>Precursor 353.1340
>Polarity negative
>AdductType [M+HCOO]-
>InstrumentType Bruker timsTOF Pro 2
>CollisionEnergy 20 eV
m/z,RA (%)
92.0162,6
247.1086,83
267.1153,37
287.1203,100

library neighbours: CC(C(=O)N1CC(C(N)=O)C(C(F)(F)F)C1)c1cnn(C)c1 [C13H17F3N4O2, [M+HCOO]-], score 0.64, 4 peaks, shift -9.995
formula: C13H19F3N2O3
fragments: 287.1203 C13H17F2N2O3-, 267.1153 C13H16FN2O3-, 247.1086 C13H15N2O3-
rdbe: 4
smiles: COCCC1(C(=O)N2CC(C(N)=O)C(C(F)(F)F)C2)CC1
